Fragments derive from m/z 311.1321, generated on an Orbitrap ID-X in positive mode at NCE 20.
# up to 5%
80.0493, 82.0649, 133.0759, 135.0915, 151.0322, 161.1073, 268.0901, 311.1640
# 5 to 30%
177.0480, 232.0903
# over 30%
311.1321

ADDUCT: [M+H]+
CANDIDATE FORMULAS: C17H18N4S (-1.3 ppm), C18H24Cl2 (-2.2 ppm), C14H24F2OS2 (+3.7 ppm); 18 CHNOPSFCl formulas within 5 ppm
FORMULA: C17H18N4S
PRECURSOR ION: C17H19N4S+
FRAGMENTS: 232.0903 C12H14N3S+, 177.0480 C9H9N2S+
SMILES: c1ccc2c(N3CCN(Cc4ccncc4)CC3)nsc2c1
